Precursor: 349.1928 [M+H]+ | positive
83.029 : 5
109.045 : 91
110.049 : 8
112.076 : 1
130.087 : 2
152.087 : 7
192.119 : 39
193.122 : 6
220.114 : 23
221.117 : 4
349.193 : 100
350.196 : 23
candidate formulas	C21H29ClO2 (-0.2 ppm), C19H25FN2O3 (+1.7 ppm), C12H22F2N8O2 (+6.2 ppm); 41 CHNOPSFCl formulas within 10 ppm
formula	C19H25FN2O3
fragments	220.114 C13H15FNO+; 192.119 C12H15FN+; 152.087 C9H11FN+; 109.045 C7H6F+
groups	carboxylic acid, amide, tertiary amine, benzene ring, piperidine, aryl fluoride
smiles	O=C(O)C1CCN(C(=O)C2CCCN(Cc3cccc(F)c3)C2)CC1
instrument	Bruker timsTOF Pro 2
collision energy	20/40/60 eV combined
ccs	184.7
